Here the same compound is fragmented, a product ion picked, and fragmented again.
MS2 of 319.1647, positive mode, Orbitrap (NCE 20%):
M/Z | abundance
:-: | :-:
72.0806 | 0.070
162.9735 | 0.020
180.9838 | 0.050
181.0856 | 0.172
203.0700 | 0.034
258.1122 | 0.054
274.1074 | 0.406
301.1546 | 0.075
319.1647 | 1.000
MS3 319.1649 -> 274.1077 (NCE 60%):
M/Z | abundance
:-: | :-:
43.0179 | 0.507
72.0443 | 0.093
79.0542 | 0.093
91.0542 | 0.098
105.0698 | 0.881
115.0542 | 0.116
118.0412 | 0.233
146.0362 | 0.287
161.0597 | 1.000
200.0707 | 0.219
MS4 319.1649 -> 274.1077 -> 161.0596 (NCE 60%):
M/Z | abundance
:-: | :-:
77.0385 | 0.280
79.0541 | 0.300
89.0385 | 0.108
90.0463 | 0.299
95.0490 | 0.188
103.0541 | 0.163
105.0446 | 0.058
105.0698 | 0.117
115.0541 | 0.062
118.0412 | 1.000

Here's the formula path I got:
C17H23N2O4+ -(C2H7N)-> C15H16NO4+ -(C5H7NO2)-> C10H9O2+
Question: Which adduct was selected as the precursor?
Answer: [M+H]+
Question: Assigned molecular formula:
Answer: C17H22N2O4
Question: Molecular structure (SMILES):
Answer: COc1ccccc1C1C(C(C)=O)=C(O)C(=O)N1CCN(C)C
